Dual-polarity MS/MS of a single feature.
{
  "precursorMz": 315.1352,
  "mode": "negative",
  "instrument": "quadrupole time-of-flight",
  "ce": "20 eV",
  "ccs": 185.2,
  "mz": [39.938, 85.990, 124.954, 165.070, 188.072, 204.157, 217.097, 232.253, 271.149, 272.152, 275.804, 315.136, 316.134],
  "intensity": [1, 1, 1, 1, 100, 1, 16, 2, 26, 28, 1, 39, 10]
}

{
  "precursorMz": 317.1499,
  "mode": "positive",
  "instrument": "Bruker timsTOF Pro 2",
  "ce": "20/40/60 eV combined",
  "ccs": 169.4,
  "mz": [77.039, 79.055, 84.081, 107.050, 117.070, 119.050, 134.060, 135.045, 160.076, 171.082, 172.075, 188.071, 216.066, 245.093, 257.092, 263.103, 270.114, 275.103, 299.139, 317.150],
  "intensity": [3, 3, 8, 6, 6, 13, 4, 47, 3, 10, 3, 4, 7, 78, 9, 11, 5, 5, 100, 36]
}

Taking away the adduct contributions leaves 316.1425 from 315.1352 as [M-H]-, 316.1426 from 317.1499 as [M+H]+.
{"formula": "C17H20N2O4", "fragments": "from the [M-H]- precursor, 217.097 C12H13N2O2-; 188.072 C11H10NO2-", "smiles": "c1(CNC(=O)C2CC(=O)N(CC3CC3)C2)cccc(C(=O)O)c1", "name": "3-({[1-(cyclopropylmethyl)-5-oxopyrrolidin-3-yl]formamido}methyl)benzoic acid"}
